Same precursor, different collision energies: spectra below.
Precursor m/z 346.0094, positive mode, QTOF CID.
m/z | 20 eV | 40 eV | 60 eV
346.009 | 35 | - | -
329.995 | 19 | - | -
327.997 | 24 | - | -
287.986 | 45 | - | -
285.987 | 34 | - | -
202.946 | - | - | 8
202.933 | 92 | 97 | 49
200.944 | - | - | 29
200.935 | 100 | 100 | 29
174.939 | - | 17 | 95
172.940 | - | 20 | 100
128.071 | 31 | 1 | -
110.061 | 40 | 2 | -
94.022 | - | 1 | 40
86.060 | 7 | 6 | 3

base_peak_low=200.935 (C7H3BrFO+); base_peak_high=172.940 (C6H3BrF+)
adduct	[M+H]+
fragments	327.997 C13H12BrFNO3+, 285.987 C11H10BrFNO2+, 200.935 C7H3BrFO+, 172.940 C6H3BrF+, 128.071 C6H10NO2+, 94.022 C6H3F+
formula	C13H13BrFNO4
smiles	O=C(O)CC1CN(C(=O)c2ccc(Br)c(F)c2)CCO1
